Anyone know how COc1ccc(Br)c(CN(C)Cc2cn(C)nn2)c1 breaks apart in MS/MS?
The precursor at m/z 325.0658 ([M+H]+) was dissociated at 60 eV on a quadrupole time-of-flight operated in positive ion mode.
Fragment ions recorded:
mass/charge;Rel. Int.
89.0383;49
90.0465;86
91.0546;100
105.0347;38
120.0575;89
168.9677;38
198.9751;50
